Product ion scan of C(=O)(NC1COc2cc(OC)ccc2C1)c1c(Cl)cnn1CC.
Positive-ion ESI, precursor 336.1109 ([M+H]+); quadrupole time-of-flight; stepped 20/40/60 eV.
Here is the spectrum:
77.039(64) = C6H5+
79.055(65) = C6H7+
91.055(45) = C7H7+
103.006(71) = C3H4ClN2+
103.055(174) = C8H7+
105.071(176) = C8H9+
107.050(37) = C7H7O+
120.058(49)
128.986(219) = C4H2ClN2O+
131.038(37) = C5H8ClN2+
131.050(29) = C9H7O+
135.081(381) = C9H11O+
137.060(138) = C8H9O2+
148.052(36)
157.017(213) = C6H6ClN2O+
161.061(30) = C10H9O2+
163.076(1000) = C10H11O2+
191.107(33)
308.080(148) = C14H15ClN3O3+
336.111(954) = C16H19ClN3O3+
CCS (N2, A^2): 180.0
